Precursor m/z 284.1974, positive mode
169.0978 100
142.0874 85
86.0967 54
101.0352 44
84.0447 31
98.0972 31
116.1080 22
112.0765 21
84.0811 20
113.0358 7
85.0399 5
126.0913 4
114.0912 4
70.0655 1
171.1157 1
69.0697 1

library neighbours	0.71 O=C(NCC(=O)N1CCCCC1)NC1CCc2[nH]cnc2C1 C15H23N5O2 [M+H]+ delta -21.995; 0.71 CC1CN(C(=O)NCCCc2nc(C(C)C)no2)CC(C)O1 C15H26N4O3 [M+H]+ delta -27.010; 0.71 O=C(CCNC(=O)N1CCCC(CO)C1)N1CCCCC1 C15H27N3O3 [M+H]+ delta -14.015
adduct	[M+H]+
formula	C14H25N3O3
fragments	169.0978 C8H13N2O2+, 142.0874 C7H12NO2+, 101.0352 C3H5N2O2+, 86.0967 C5H12N+, 84.0447 C4H6NO+
diagnostic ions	84.0811 = tetrahydropyridinium (piperidine type)
groups	amide; urea; piperidine; morpholine
smiles	CC1CN(C(=O)NCC(=O)N2CCCCC2)CC(C)O1
instrument	Bruker timsTOF Pro 2
collision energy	40 eV
ccs	172.2
